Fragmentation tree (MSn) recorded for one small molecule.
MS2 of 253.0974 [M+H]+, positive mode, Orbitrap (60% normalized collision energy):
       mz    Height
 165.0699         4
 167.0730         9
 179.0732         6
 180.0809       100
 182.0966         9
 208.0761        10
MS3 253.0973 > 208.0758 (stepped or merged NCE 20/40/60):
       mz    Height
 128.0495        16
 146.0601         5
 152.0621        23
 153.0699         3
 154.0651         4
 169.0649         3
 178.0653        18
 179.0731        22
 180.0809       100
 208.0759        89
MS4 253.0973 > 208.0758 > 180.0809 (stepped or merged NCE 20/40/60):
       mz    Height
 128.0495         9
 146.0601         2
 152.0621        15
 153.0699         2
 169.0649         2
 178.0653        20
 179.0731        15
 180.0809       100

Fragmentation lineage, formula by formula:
C15H13N2O2+ -(CH3NO)-> C14H10NO+ -(CO)-> C13H10N+
{"formula": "C15H12N2O2", "class": "Benzazepines / Dibenzazepines", "smiles": "NC(=O)N1c2ccccc2CC(=O)c2ccccc21", "name": "Oxcarbazepine"}
